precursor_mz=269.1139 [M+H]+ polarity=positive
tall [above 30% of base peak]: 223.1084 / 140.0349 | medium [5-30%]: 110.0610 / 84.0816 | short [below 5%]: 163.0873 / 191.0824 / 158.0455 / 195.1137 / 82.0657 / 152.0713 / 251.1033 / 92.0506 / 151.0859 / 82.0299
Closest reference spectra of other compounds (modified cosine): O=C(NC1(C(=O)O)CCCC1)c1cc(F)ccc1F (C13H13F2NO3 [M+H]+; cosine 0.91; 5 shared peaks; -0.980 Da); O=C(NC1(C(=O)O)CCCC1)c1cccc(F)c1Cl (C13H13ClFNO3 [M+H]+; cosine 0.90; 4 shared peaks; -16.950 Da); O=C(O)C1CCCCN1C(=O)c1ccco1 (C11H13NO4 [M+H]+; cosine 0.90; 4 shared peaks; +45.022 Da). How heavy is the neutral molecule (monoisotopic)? 268.1059. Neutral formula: C12H16N2O5. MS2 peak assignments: 223.1084 C11H15N2O3+, 163.0873 C9H11N2O+, 140.0349 C6H6NO3+, 110.0610 C6H8NO+, 84.0816 C5H10N+. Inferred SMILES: COCc1cc(C(=O)N2CCCCC2C(=O)O)no1. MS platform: Bruker timsTOF Pro 2. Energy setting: stepped 20/40/60 eV. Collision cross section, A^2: 159.3.
